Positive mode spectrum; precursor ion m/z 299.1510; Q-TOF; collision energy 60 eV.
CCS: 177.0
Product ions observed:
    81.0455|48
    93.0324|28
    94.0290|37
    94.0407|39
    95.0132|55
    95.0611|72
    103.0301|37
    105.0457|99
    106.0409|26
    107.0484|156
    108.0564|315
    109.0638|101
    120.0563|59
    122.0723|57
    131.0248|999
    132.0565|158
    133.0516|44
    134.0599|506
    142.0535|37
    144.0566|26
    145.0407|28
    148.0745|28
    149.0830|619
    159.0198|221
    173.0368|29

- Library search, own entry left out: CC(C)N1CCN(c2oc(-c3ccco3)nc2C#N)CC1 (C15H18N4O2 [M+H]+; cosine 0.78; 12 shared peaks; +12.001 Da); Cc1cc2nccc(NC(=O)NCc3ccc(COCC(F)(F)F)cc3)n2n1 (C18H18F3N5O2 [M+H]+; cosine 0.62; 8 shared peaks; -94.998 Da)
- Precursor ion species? [M+H]+
- What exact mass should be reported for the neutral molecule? 298.1430
- Formula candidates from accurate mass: C16H18N4O2 (+2.5 ppm), C12H26O6S (-4.3 ppm), C13H22ClF3N2 (+4.6 ppm), C9H23FN6S2 (+9.3 ppm); 29 CHNOPSFCl formulas within 10 ppm
- Formula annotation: C16H18N4O2
- What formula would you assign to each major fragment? 159.0198 C8H3N2O2+, 149.0830 C7H9N4+, 132.0565 C7H6N3+, 131.0248 C7H3N2O+, 120.0563 C6H6N3+, 108.0564 C5H6N3+, 105.0457 C6H5N2+, 95.0611 C5H7N2+
- Report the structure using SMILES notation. C=C(C)CN1CCN(c2oc(-c3ccco3)nc2C#N)CC1
